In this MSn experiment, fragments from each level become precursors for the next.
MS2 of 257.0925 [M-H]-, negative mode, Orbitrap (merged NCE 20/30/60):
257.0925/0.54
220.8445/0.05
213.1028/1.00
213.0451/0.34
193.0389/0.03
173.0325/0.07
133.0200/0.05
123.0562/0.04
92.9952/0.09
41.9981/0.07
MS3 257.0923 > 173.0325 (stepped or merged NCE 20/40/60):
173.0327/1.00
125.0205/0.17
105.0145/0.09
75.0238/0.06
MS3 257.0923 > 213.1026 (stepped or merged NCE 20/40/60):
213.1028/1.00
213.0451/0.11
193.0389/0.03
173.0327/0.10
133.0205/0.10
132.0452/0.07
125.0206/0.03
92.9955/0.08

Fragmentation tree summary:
C14H13N2O3- -(CO2)-> C13H13N2O-
Question: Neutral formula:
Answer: C14H14N2O3
Question: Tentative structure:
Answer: Cc1cc(NC(=O)c2cccn2C)ccc1C(=O)O
